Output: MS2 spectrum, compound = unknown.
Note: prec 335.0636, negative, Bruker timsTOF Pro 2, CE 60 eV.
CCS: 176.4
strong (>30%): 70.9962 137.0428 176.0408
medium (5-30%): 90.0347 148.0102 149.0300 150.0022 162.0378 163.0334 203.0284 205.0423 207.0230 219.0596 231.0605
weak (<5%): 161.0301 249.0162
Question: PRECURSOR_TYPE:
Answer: [M-H]-
Question: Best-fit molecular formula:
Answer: C14H16N4O2S2
Question: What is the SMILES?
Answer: N(C(=O)c1snnc1C)c1sc2c(c1C(=O)NC)CCCC2
